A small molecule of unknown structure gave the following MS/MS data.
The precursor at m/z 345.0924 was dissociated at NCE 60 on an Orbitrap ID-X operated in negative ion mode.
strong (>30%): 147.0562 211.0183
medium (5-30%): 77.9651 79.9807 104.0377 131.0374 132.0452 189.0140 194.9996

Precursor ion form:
[M-H]-
Formula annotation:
C14H19FN2O5S
SMILES:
CC(=O)Nc1cc(S(=O)(=O)NC(C)(C)CCC(=O)O)ccc1F
